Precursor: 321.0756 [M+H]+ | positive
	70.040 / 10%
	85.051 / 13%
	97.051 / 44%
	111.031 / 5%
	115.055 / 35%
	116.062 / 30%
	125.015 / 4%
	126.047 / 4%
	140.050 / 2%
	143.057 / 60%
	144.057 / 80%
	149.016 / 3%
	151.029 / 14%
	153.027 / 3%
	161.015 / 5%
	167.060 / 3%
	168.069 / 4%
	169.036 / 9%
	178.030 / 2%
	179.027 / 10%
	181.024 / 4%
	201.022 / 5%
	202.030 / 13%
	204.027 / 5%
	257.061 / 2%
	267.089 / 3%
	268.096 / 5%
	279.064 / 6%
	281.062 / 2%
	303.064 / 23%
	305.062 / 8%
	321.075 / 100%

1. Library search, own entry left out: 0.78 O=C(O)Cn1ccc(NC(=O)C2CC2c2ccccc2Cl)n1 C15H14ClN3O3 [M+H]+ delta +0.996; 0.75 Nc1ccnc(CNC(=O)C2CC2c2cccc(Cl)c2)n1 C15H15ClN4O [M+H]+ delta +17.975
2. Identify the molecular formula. C14H13ClN4O3
3. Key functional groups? carboxylic acid, amide, benzene ring, aryl chloride
4. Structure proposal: O=C(O)Cn1cnc(NC(=O)C2CC2c2ccccc2Cl)n1
5. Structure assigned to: 2-{3-[2-(2-chlorophenyl)cyclopropaneamido]-1H-1,2,4-triazol-1-yl}acetic acid
6. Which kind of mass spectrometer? Bruker timsTOF Pro 2
7. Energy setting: 20/40/60 eV combined
8. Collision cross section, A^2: 176.5
